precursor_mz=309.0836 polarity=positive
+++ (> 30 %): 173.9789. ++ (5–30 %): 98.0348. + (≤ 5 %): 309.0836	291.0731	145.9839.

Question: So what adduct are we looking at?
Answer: [M+H]+
Question: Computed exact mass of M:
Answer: 308.0766
Question: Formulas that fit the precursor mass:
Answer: C13H16N4OS2 (-0.7 ppm), C9H13FN4O7 (-1.6 ppm), C12H20O5S2 (+3.6 ppm); 36 CHNOPSFCl formulas within 5 ppm
Question: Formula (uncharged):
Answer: C13H16N4OS2
Question: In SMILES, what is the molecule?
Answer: CCc1cccc(C)c1NC(=O)CSc1nnc(N)s1
Question: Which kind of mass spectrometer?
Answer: Orbitrap ID-X
Question: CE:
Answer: NCE 20%
